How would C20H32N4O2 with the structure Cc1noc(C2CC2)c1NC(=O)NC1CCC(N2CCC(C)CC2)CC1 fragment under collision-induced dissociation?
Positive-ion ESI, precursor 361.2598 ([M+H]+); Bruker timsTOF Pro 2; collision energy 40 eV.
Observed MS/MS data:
#mass|I|Ion
81.071|10|C6H9+
98.061|43|C5H8NO+
98.097|7|C6H12N+
100.113|57|C6H14N+
139.088|22|C7H11N2O+
197.202|9|C12H25N2+
223.181|100|C13H23N2O+
361.261|23|C20H33N4O2+
Ion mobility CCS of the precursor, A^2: 192.4
